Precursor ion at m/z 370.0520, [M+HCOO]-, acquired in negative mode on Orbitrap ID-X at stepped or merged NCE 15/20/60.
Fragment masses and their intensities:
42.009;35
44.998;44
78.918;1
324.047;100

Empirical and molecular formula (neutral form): C12H16BrN5O. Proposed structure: n1(CCC)nnnc1NCc1cc(Br)ccc1OC.
